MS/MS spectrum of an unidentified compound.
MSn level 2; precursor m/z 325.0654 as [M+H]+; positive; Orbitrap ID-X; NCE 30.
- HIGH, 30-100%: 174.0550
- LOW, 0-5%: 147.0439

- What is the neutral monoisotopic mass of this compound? 324.0569
- Peak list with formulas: 174.0550 C10H8NO2+
- Identify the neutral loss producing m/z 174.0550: C7H5NOS
- Neutral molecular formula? C17H12N2O3S
- double_bond_equivalents: 13
- Contained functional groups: imide; thioether; benzene ring
- Structure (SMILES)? O=C1c2ccccc2C(=O)N1CCSc1nc2ccccc2o1
